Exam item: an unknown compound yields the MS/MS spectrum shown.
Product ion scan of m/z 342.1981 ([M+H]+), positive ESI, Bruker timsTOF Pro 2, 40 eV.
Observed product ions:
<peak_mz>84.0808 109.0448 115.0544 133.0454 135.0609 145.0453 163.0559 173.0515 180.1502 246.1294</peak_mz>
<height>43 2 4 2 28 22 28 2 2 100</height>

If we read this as [M+H]+, the neutral should be 342.1981 - 1.0073 = 341.1908 Da.
Formula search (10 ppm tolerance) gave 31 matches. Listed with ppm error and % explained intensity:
C20H24FN3O +1.4 ppm, 100%
C13H32N3O3PS +1.8 ppm, 62%
C10H22F3N9O +2.6 ppm, 62%
C20H24FN3O accounts for the largest share of fragment intensity and is selected (+1.4 ppm, RDBE 10).
Interpreting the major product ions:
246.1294 C15H17FNO+, loss of C5H8N2
163.0559 C10H8FO+, loss of C10H17N3
145.0453 C10H6F+, loss of C10H19N3O
135.0609 C9H8F+, loss of C11H17N3O
115.0544 C9H7+, loss of C11H18FN3O
84.0808 C5H10N+, loss of C15H15FN2O
Substructure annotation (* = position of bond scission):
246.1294 *CC1CCCN1C(=O)C1CC1c1ccc(F)cc1
163.0559 *C(=O)C1CC1c1ccc(F)cc1
135.0609 *C1CC1c1ccc(F)cc1
115.0544 *c1ccc(C2CC2*)cc1
Taken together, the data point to Cc1cc(C)nn1CC1CCCN1C(=O)C1CC1c1ccc(F)cc1 (C20H24FN3O).
